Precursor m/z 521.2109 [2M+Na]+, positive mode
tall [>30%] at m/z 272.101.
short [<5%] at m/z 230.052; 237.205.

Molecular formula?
C12H15N3O3
Give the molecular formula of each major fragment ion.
272.101 C12H15N3NaO3+
MS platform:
Bruker timsTOF Pro 2
CE:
20/40/60 eV combined
Collision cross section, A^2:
223.3
